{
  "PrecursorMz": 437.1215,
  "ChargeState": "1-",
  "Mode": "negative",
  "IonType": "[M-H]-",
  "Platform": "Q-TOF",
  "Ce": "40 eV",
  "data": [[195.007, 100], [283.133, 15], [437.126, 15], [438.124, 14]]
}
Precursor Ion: C21H21N6OS2-
Formula: C21H22N6OS2
Rdbe: 14
Groups: amide; thiophene; pyrazole; thiazole; pyrimidine
Smiles: Cc1cc(C)nc(-n2nc(C)c(CC(=O)Nc3nc(-c4ccc(C)s4)cs3)c2C)n1
